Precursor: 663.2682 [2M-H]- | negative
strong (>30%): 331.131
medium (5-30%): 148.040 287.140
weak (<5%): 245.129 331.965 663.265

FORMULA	C17H20N2O5
FRAGMENTS	331.131 C17H19N2O5-, 287.140 C16H19N2O3-, 148.040 C8H6NO2-
GROUPS	carboxylic acid; amide; lactam; benzene ring
SMILES	N1C(=O)COc2ccc(C(=O)NC3(C(=O)O)CCC(C)CC3)cc21
INSTRUMENT	Bruker timsTOF Pro 2
COLLISION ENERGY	20/40/60 eV combined
CCS	255.7
